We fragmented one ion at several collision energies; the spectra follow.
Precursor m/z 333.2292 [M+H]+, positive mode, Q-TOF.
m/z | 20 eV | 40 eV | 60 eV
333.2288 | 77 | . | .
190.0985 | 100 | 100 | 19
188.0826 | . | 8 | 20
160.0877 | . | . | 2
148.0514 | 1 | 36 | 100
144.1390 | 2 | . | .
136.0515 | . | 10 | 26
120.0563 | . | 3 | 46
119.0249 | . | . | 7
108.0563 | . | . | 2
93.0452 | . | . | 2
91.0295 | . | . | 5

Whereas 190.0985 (C10H12N3O+) is the most intense fragment under gentle conditions, 148.0514 (C7H6N3O+) prevails under harsh ones.
{"fragments": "190.0985 C10H12N3O+; 188.0826 C10H10N3O+; 148.0514 C7H6N3O+; 136.0515 C6H6N3O+; 120.0563 C6H6N3+", "formula": "C18H28N4O2", "smiles": "CC(C)(C)C1CN(C(=O)Nc2cccnc2N2CCCC2)CCO1", "name": "2-tert-butyl-N-[2-(pyrrolidin-1-yl)pyridin-3-yl]morpholine-4-carboxamide"}
